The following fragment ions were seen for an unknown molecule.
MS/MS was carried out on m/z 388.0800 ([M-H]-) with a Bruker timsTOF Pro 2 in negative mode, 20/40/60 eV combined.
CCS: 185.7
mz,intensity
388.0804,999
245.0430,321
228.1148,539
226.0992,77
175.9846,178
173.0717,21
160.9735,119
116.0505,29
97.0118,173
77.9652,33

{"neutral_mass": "389.0868", "precursor_ion": "C18H18N3O3S2-", "fragments": "228.1148 C13H14N3O-; 175.9846 C5H6NO2S2-; 97.0118 C5H5S-", "formula": "C18H19N3O3S2", "rdbe": "11", "groups": "amide, sulfonamide, benzene ring, indole, piperazine, thiophene", "smiles": "Cc1ccc(S(=O)(=O)N2CCN(C(=O)c3c[nH]c4ccccc34)CC2)s1", "name": "3-{4-[(5-methylthiophen-2-yl)sulfonyl]piperazine-1-carbonyl}-1H-indole"}
